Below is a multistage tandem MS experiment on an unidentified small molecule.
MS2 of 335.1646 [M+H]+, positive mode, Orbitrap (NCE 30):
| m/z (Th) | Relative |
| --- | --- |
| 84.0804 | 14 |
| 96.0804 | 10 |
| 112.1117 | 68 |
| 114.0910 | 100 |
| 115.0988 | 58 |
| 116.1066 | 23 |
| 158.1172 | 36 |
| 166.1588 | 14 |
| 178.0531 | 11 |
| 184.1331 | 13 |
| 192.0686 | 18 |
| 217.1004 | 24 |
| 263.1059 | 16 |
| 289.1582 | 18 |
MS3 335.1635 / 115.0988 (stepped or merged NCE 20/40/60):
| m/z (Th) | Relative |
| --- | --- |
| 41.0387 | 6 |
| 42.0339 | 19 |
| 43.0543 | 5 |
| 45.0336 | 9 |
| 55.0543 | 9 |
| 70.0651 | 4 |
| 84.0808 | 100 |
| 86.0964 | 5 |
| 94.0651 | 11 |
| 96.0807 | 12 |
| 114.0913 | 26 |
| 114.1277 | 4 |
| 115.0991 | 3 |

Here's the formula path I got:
C14H27N2O5S+, minus C8H14NO4S gives C6H13NO+
FORMULA	C14H26N2O5S
SMILES	CC1(C)CCN(S(=O)(=O)N2CCOC(C)(C)C2)C(C(=O)O)C1
